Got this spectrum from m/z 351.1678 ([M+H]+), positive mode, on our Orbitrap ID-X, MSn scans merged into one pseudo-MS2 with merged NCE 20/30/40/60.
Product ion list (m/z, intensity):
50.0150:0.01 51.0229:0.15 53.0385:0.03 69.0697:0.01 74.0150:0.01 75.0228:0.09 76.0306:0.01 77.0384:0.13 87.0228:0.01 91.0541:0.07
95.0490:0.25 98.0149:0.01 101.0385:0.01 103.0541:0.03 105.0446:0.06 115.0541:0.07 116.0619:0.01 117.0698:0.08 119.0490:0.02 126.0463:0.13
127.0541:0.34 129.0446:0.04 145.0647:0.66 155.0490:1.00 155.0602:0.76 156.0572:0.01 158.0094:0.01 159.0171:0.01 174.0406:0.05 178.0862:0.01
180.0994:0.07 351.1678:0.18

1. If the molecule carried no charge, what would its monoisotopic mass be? 350.1606
2. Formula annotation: C19H21F3N2O
3. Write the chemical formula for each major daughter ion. 180.0994 C8H13F3N+, 155.0490 C11H7O+, 127.0541 C10H7+, 126.0463 C10H6+, 95.0490 C6H7O+, 91.0541 C7H7+, 77.0384 C6H5+, 51.0229 C4H3+
4. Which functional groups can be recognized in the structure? amide; tertiary amine; benzene ring; piperidine; trifluoromethyl
5. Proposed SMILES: O=C(NCC1CCN(CC(F)(F)F)CC1)c1cccc2ccccc12
